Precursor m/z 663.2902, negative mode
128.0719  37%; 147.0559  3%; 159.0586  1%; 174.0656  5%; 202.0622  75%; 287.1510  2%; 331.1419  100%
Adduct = [2M-H]-
Formula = C16H20N4O4
Fragments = 202.0622 C10H8N3O2-; 174.0656 C9H8N3O-; 128.0719 C6H10NO2-
Name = 2-(N-cyclobutyl-2-{5,7-dimethyl-2-oxo-1H,2H-pyrazolo[1,5-a]pyrimidin-6-yl}acetamido)acetic acid
Smiles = Cc1nc2cc(=O)[nH]n2c(C)c1CC(=O)N(CC(=O)O)C1CCC1
Instrument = Bruker timsTOF Pro 2
Collision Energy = stepped 20/40/60 eV
Ccs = 255.7
